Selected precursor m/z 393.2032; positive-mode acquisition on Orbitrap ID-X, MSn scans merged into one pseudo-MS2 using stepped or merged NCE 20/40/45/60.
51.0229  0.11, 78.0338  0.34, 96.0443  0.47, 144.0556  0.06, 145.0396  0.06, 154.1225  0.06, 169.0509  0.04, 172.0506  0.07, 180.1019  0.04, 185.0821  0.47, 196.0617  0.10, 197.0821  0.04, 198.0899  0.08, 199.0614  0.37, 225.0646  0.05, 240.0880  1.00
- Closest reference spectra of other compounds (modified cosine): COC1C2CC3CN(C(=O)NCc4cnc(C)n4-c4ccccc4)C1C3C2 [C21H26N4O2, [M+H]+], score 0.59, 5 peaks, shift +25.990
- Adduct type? [M+H]+
- Formula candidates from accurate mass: C21H24N6O2 (-0.4 ppm), C21H32N2OS2 (+0.8 ppm), C26H26F2O (+1.9 ppm), C17H33Cl2F3N2 (-3.5 ppm), C29H25F (+4.8 ppm); 44 CHNOPSFCl formulas within 5 ppm
- Suggest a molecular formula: C21H24N6O2
- Peak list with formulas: 240.0880 C12H10N5O+; 185.0821 C10H9N4+; 51.0229 C4H3+
- Which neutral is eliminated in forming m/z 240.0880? C9H15NO
- What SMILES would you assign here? COC1C2CC3CN(C(=O)Nc4c(-c5cnn(C)c5)nc5ccccn45)C1C3C2
